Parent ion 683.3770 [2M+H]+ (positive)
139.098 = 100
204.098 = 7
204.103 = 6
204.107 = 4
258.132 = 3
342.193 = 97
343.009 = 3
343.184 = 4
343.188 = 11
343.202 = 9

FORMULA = C18H23N5O2
PRECURSOR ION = C36H47N10O4+
SMILES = CC(C)(C)C(=O)Nc1ccccc1C(=O)NCc1nncn1C1CC1
INSTRUMENT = Bruker timsTOF Pro 2
COLLISION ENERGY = 40 eV
CCS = 243.4
